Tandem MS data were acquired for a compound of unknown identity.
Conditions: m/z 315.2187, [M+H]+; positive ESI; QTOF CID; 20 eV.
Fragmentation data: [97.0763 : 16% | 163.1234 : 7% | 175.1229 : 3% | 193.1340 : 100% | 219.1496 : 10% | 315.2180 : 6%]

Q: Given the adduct [M+H]+, what is the neutral mass? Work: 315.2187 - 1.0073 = 314.2114 Da.
Exam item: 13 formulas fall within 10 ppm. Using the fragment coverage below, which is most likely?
C15H27FN4O2 -1.2 ppm, 91%
C18H26N4O +2.4 ppm, 100%
C16H31N2O2P -2.8 ppm, 91%
C15H30N4OS -8.3 ppm, 91%
C18H26N4O (+2.4 ppm, RDBE 8) gives the best fit to the product ions.
Proposed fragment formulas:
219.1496 C13H19N2O+, loss of C5H8N2
193.1340 C11H17N2O+, loss of C7H10N2
163.1234 C10H15N2+, loss of C8H12N2O
97.0763 C5H9N2+, loss of C13H18N2O
Here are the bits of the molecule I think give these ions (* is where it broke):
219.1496 *C(NCc1cccnc1C)C1CCOCC1
193.1340 *C(c1nccn1CC)C1CCOCC1
97.0763 *c1nccn1CC
The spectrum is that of [(1-ethyl-1H-imidazol-2-yl)(oxan-4-yl)methyl][(2-methylpyridin-3-yl)methyl]amine, C18H26N4O, SMILES n1cccc(CNC(c2nccn2CC)C2CCOCC2)c1C.
